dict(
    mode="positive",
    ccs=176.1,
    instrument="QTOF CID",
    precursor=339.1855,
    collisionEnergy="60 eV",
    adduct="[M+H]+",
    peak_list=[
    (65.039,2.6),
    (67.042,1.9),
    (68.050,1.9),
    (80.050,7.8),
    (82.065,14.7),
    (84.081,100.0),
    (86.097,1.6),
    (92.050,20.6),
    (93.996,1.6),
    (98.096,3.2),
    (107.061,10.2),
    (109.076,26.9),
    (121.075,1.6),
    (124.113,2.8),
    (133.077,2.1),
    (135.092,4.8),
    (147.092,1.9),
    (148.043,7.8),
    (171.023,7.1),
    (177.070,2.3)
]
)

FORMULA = C16H26N4O2S
SMILES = Cc1cccc(NC2CCN(S(=O)(=O)N3CCCCC3)CC2)n1
